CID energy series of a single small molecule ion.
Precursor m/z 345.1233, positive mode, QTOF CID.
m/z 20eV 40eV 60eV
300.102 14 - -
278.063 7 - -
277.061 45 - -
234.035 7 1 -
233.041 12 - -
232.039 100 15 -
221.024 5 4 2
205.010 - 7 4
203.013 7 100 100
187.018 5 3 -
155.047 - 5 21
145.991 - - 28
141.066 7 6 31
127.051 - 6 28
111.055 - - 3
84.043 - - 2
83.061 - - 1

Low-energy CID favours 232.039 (C7H10N3O4S+), whereas high-energy CID favours 203.013 (C6H7N2O4S+).
ADDUCT: [M+H]+
FRAGMENTS: 300.102 C12H18N3O4S+, 277.061 C8H13N4O5S+, 232.039 C7H10N3O4S+, 203.013 C6H7N2O4S+, 145.991 C4H4NO3S+, 141.066 C6H9N2O2+, 127.051 C5H7N2O2+
FORMULA: C13H20N4O5S
NAME: 2-(N-cyclopentyl-1,3-dimethyl-2,4-dioxo-1,2,3,4-tetrahydropyrimidine-5-sulfonamido)acetamide
SMILES: Cn1cc(S(=O)(=O)N(CC(N)=O)C2CCCC2)c(=O)n(C)c1=O
